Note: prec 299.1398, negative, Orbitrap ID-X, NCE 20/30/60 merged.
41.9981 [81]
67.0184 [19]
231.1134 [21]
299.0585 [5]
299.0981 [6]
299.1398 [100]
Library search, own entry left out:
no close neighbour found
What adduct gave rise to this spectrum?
[M-H]-
Neutral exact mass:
300.1474
Possible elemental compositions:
C17H20N2O3 (-1.1 ppm), C11H21N6O2P (+2.4 ppm), C10H20N8OS (-3.3 ppm), C11H26Cl2N4O (-4.3 ppm), C14H21FN2O4 (-4.9 ppm); 17 CHNOPSFCl formulas within 5 ppm
Provide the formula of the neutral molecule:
C17H20N2O3
Annotate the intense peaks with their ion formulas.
231.1134 C13H15N2O2-; 67.0184 C4H3O-; 41.9981 CNO-
Tentative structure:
Cc1ccc(C(=O)NCCCNC(=O)c2ccco2)cc1C
